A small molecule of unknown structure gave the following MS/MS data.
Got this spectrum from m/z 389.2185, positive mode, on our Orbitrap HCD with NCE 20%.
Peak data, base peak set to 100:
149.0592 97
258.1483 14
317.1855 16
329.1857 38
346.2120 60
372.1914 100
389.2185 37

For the [M+H]+ case the neutral comes to 389.2185 - 1.0073 = 388.2112 Da.
At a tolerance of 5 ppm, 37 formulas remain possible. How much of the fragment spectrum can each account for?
C20H28N4O4 +0.4 ppm, 100%
C13H28N10O2S -1.3 ppm, 72%
C10H26F2N10O4 +1.5 ppm, 70%
C15H29ClN8O2 +2.6 ppm, 88%
The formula C20H28N4O4 best accounts for the observed fragments, at +0.4 ppm and RDBE 9.
My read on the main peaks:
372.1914 C20H26N3O4+, loss of ammonia (H3N)
346.2120 C19H28N3O3+, loss of isocyanic acid (CHNO)
329.1857 C19H25N2O3+, loss of CH4N2O
317.1855 C18H25N2O3+, loss of C2H4N2O
258.1483 C16H20NO2+, loss of C4H9N3O2
149.0592 C9H9O2+, loss of C11H20N4O2
The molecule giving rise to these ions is COc1cc(C)ccc1C(=O)N1CCC2(NC(=O)CCNC(N)=O)CCCC12 (C20H28N4O4).
